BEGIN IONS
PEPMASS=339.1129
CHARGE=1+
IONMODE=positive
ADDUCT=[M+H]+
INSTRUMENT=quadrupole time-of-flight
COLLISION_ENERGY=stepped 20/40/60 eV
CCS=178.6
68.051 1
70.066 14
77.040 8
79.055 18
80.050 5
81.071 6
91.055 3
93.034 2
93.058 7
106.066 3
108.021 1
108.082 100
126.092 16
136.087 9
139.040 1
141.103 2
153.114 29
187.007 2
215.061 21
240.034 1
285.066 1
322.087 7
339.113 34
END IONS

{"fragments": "215.061 C7H11N4O2S+, 153.114 C7H13N4+, 136.087 C7H10N3+, 79.055 C6H7+, 77.040 C6H5+", "formula": "C14H18N4O4S", "rdbe": "8", "smiles": "COc1cccc(O)c1S(=O)(=O)NCc1cn(C2CCC2)nn1"}
